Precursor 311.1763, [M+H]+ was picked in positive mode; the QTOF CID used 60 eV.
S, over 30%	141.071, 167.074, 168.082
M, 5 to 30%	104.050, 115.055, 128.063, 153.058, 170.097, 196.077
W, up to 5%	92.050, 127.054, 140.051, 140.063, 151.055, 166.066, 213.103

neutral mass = 310.1681
fragments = 196.077 C13H10NO+; 168.082 C12H10N+; 167.074 C12H9N+
formula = C19H22N2O2
groups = amide; alcohol; benzene ring; pyridine
smiles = Cc1nc(-c2ccccc2)ccc1C(=O)NC1(CO)CCCC1
